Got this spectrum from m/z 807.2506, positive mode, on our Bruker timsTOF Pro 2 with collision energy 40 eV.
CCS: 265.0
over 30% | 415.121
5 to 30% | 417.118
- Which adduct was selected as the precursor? [2M+Na]+
- What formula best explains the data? C20H22ClFN2O3
- What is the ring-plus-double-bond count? 10
